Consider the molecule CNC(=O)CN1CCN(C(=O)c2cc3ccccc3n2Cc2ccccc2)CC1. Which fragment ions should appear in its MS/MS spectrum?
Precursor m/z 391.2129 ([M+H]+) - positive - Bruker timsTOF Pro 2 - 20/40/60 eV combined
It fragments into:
91.0547 8
156.1143 9
184.1091 11
216.0819 14
217.0890 13
233.0844 14
234.0924 100
391.2141 23
